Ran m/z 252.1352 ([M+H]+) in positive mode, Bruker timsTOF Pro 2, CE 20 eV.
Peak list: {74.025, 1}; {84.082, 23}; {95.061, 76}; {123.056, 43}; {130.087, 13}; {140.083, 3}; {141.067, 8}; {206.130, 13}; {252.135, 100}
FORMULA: C12H17N3O3
SMILES: Cn1cc(CC(=O)NC(CC2CC2)C(=O)O)cn1
